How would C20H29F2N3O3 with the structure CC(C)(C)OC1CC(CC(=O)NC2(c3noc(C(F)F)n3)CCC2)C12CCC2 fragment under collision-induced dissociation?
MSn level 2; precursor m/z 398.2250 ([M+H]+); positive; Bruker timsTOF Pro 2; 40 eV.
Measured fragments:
70.0655 23 C4H8N+
77.0386 28 C6H5+
79.0545 100 C6H7+
81.0702 9 C6H9+
83.0494 26 C5H7O+
85.0285 18
91.0546 42 C7H7+
93.0701 54 C7H9+
95.0611 10
105.0697 10 C8H9+
107.0493 8 C7H7O+
107.0858 44 C8H11+
109.0649 15 C7H9O+
115.0546 7 C9H7+
117.0703 29 C9H9+
121.0215 20 C3H3F2N2O+
125.0968 37 C8H13O+
135.0809 51 C9H11O+
173.0529 72 C7H7F2N2O+
190.0793 86 C7H10F2N3O+
